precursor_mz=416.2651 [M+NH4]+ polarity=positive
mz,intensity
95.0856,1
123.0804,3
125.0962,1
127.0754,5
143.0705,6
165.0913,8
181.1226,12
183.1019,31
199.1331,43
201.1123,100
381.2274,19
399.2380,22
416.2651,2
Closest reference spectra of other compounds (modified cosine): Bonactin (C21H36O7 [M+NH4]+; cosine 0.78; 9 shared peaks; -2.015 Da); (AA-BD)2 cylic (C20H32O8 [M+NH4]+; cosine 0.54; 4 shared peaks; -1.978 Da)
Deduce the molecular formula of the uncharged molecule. C21H34O7
Degree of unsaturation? 5
Superclass/class: Dicarboxylic acids and derivatives
Give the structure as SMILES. CCC(CC1CCC(C(C)C(=O)O)O1)OC(=O)C(C)C1CCC(CC(C)=O)O1
Instrument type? Orbitrap ID-X
Energy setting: NCE 15%
